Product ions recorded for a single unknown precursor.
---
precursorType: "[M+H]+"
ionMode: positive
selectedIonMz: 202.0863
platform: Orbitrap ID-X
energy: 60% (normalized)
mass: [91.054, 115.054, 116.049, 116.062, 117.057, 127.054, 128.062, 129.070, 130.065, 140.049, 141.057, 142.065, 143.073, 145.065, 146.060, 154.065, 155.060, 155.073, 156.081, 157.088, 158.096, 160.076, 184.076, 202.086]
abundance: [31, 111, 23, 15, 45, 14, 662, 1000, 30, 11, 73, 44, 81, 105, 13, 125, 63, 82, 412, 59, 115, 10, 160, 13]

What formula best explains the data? C12H11NO2. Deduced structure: c1(C(=O)O)c(C)nc2ccccc2c1C.
